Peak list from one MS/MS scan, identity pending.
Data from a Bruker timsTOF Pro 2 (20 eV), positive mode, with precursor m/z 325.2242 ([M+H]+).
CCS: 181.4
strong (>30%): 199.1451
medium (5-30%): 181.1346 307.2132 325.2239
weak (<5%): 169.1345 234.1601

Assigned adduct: [M+H]+. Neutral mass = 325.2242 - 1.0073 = 324.2169 Da.
Candidates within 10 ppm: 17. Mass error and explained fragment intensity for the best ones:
C9H28N10OS +0.3 ppm, 86%
C16H28N4O3 +2.4 ppm, 100%
C10H29N8O2P +5.6 ppm, 87%
C9H25FN10O2 +7.2 ppm, 100%
C14H27F3N4O +10.0 ppm, 86%
Coverage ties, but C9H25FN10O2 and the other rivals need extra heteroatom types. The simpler C16H28N4O3 is right (+2.4 ppm; RDBE 5).
Identify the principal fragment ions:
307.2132 C16H27N4O2+, loss of water (H2O)
199.1451 C10H19N2O2+, loss of C6H10N2O
181.1346 C10H17N2O+, loss of C6H12N2O2
Substructure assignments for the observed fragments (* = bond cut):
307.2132 *C1(CC(=O)N(C)C)CCCN(Cc2nc(CC(C)C)no2)C1
199.1451 *CN1CCCC(O)(CC(=O)N(C)C)C1
181.1346 *CN1CCCC(*)(CC(=O)N(C)C)C1
Compound: CC(C)Cc1noc(CN2CCCC(O)(CC(=O)N(C)C)C2)n1; Formula: C16H28N4O3
